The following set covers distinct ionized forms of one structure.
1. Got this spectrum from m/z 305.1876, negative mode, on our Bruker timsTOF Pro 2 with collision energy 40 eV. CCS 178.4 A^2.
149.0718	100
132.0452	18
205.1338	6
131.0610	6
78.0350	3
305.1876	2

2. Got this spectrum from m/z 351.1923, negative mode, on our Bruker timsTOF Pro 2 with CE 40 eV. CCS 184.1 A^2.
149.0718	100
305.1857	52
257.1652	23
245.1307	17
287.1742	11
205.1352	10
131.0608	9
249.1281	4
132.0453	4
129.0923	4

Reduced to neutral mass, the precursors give 306.1949 from 305.1876 as [M-H]-; 306.1941 from 351.1923 as [M+HCOO]-.
1. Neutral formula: C17H26N2O3
2. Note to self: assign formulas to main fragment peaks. from the [M+HCOO]- precursor, 305.1857 C17H25N2O3-; 287.1742 C17H23N2O2-; 257.1652 C16H21N2O-; 245.1307 C14H17N2O2-; 149.0718 C8H9N2O-
3. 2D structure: CC(C)(CNC(=O)CCc1ccncc1)C1(O)CCCOC1
